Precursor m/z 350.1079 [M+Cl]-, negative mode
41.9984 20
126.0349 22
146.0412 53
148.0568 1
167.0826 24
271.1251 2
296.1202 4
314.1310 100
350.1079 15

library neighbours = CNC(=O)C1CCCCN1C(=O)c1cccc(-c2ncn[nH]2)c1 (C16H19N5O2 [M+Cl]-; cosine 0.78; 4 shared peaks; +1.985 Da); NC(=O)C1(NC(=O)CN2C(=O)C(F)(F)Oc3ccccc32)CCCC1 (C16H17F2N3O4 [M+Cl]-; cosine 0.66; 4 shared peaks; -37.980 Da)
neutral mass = 315.1383
formula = C17H18FN3O2
neutral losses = ClH (hydrogen chloride) to 314.1310
smiles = NC(=O)C1(NC(=O)c2cnc3ccc(F)cc3c2)CCCCC1
instrument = Orbitrap ID-X, MSn scans merged into one pseudo-MS2
collision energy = stepped or merged NCE 15/20/40/60
